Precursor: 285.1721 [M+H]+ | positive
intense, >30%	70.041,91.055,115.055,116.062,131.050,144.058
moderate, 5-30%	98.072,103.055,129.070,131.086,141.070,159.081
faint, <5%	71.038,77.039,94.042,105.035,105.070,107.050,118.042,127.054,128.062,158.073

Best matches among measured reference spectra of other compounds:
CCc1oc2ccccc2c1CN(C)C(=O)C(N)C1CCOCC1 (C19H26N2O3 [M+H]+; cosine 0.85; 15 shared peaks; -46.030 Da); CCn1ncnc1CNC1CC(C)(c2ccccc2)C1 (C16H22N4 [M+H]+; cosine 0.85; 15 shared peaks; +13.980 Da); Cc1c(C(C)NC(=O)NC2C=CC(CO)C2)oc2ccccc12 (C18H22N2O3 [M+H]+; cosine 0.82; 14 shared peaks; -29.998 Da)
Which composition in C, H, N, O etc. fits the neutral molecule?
C16H20N4O
Candidate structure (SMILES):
CCn1nncc1CNC(C)c1oc2ccccc2c1C
Any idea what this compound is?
[(1-ethyl-1H-1,2,3-triazol-5-yl)methyl][1-(3-methyl-1-benzofuran-2-yl)ethyl]amine
MS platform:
Bruker timsTOF Pro 2
CE:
60 eV
Collision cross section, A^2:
162.3
